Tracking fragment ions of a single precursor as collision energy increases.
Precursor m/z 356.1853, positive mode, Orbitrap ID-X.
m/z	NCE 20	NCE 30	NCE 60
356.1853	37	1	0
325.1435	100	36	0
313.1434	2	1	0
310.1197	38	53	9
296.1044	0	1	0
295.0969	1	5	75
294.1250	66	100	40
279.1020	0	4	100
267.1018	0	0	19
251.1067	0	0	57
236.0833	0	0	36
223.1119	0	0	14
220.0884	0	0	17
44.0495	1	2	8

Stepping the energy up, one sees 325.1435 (C20H21O4+) lose its lead to 279.1020 (C18H15O3+).
1. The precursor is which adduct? [M+H]+
2. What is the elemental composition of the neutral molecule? C21H25NO4
3. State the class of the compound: Alkaloids and derivatives > Aporphines
4. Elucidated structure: COc1cc2c(cc1OC)-c1c(OC)c(OC)cc3c1C(C2)N(C)CC3
5. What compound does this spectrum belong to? Glaucine
